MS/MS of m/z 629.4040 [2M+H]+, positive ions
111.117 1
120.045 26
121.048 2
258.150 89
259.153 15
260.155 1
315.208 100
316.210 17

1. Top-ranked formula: C19H26N2O2
2. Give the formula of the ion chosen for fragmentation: C38H53N4O4+
3. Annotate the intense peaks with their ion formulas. 315.208 C19H27N2O2+; 258.150 C16H20NO2+; 120.045 C7H6NO+
4. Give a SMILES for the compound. CC1(C)CCC(C(=O)Nc2ccc(C(=O)NC3CC3)cc2)CC1
5. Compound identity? N-cyclopropyl-4-(4,4-dimethylcyclohexaneamido)benzamide
6. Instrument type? Bruker timsTOF Pro 2
7. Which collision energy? 20/40/60 eV combined
8. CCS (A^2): 267.2
